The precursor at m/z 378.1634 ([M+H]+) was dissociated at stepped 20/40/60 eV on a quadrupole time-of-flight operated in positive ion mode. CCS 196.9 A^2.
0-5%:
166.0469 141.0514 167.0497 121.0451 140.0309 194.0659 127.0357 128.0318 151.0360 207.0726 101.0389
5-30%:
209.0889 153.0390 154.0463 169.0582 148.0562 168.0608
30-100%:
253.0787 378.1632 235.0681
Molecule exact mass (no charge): 377.1551. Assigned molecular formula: C19H21F2N3O3. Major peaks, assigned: 253.0787 C12H11F2N2O2+; 235.0681 C12H9F2N2O+; 209.0889 C11H11F2N2+. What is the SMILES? Cc1nn(-c2ccc(F)cc2F)c(C)c1C(=O)OCC(=O)NC1CCCC1.
